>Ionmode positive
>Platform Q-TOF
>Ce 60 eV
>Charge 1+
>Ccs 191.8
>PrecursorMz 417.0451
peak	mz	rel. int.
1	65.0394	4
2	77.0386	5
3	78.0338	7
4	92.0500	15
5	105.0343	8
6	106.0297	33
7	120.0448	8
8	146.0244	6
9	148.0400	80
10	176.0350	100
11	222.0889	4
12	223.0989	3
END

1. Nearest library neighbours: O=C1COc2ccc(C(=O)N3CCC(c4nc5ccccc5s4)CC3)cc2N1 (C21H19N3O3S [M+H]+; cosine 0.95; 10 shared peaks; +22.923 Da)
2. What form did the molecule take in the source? [M+H]+
3. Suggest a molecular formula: C19H17BrN2O4
4. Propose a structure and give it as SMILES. O=C1COc2ccc(C(=O)N3CCOC(c4ccc(Br)cc4)C3)cc2N1
5. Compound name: 6-[2-(4-bromophenyl)morpholine-4-carbonyl]-3,4-dihydro-2H-1,4-benzoxazin-3-one
